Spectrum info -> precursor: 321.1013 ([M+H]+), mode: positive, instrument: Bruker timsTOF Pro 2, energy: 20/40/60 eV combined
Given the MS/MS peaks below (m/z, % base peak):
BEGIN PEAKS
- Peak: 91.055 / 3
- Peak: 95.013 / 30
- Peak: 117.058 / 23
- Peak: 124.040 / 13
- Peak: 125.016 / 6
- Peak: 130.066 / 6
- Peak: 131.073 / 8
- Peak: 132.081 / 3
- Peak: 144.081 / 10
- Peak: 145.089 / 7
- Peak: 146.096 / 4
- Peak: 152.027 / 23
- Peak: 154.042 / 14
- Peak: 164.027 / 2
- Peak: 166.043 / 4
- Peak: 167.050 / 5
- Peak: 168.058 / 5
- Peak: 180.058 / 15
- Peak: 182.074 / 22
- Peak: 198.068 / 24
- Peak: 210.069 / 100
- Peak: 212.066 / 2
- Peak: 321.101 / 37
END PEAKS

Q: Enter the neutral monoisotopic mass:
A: 320.0928
Q: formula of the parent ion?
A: C16H18ClN2O3+
Q: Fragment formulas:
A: 210.069 C11H13ClNO+, 198.068 C10H13ClNO+, 152.027 C8H7ClN+, 117.058 C8H7N+, 95.013 C5H3O2+
Q: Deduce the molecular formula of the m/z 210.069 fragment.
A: C11H13ClNO+
Q: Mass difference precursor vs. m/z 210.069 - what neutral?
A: C5H5NO2
Q: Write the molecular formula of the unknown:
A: C16H17ClN2O3
Q: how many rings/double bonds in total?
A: 9
Q: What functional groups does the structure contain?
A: amide; aniline nitrogen; benzene ring; morpholine; furan; aryl chloride
Q: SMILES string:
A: O=C(NCc1cc(Cl)ccc1N1CCOCC1)c1ccco1
Q: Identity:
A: N-{[5-chloro-2-(morpholin-4-yl)phenyl]methyl}furan-2-carboxamide
